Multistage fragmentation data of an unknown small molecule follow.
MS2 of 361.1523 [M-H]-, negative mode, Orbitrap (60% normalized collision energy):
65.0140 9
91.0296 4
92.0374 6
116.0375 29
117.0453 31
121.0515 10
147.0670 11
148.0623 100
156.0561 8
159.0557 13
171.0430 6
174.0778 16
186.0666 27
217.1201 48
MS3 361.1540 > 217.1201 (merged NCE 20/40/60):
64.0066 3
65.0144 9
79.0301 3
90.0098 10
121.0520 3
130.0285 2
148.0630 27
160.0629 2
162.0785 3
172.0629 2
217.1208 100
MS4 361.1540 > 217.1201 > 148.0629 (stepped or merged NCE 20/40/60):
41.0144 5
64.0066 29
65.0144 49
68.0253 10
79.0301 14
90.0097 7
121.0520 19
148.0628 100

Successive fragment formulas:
C18H17N8O- -(C8H4N2O)-> C10H13N6- -(C4H7N)-> C6H6N5-
formula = C18H18N8O
smiles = Cn1ncc2c(N3CCN(C(=O)c4ccc5nc[nH]c5c4)CC3)ncnc21
